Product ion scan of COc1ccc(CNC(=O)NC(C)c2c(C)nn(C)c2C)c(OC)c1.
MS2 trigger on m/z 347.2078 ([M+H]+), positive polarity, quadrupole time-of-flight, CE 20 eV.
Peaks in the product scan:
strong (>30%): 111.092 137.108 347.208
medium (5-30%): 151.076
weak (<5%): 180.114
Collision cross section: 182.1
